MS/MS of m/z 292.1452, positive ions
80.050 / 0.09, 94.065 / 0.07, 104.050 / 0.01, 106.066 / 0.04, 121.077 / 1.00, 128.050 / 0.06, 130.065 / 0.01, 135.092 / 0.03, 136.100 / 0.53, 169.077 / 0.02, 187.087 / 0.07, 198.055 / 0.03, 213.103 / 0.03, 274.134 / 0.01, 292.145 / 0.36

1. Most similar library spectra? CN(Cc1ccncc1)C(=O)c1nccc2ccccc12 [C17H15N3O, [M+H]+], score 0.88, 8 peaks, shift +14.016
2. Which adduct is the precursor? [M+H]+
3. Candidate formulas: C18H17N3O (+2.6 ppm), C8H18FN9S (-3.7 ppm), C17H22ClNO (-3.7 ppm), C8H15F2N9O (+4.0 ppm), C14H23ClFNO2 (-7.6 ppm); 20 CHNOPSFCl formulas within 10 ppm
4. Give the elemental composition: C18H17N3O
5. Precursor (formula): C18H18N3O+
6. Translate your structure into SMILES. CC(c1ccncc1)N(C)C(=O)c1nccc2ccccc12
7. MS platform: Bruker timsTOF Pro 2
8. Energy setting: stepped 20/40/60 eV
9. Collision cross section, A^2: 172.6
